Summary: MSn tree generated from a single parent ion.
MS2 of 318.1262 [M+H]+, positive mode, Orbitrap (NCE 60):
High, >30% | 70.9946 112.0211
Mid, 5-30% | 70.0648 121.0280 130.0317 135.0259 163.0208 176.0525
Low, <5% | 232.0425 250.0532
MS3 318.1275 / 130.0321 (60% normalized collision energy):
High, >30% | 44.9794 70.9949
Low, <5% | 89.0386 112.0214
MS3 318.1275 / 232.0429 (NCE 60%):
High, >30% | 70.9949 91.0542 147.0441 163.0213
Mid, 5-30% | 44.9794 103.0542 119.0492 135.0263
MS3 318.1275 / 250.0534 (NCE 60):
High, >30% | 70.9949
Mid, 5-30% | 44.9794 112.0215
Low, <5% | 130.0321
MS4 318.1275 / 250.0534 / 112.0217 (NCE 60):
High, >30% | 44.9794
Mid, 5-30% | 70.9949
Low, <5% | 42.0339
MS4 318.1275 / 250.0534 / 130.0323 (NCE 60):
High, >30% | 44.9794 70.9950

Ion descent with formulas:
C16H20N3O2S+, minus C11H12N2O gives C5H8NOS+
C16H20N3O2S+, minus C4H10N2 gives C12H10NO2S+
Question: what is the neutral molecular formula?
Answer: C16H19N3O2S
Question: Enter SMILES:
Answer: Cc1nc(COc2cccc(C(=O)NC3CCNC3)c2)cs1
